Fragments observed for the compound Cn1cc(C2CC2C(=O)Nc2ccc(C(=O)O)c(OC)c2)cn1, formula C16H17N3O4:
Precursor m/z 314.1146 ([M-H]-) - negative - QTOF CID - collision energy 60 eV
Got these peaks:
# above 30% of base peak
107.0381 [C6H5NO-] 134.0246 [C7H4NO2-]
# 5-30%
91.0188 [C6H3O-] 92.0507 [C6H6N-] 122.0608 [C7H8NO-]
# below 5%
80.0270 90.0340 [C6H4N-] 105.0465 [C6H5N2-] 106.0539 [C6H6N2-] 132.0330 [C7H4N2O-] 159.0322 [C9H5NO2-] 160.0403 [C9H6NO2-] 254.0941 [C14H12N3O2-]
